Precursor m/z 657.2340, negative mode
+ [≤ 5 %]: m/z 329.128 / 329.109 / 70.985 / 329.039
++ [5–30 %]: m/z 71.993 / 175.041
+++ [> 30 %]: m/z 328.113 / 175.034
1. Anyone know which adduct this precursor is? [2M-H]-
2. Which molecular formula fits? C17H19N3O2S
3. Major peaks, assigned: 328.113 C17H18N3O2S-; 175.034 C9H7N2S-
4. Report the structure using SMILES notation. O=C(Nc1csnc1-c1ccccc1)NC1CCOC1C1CC1
5. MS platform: Bruker timsTOF Pro 2
6. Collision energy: stepped 20/40/60 eV
7. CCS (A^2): 248.5
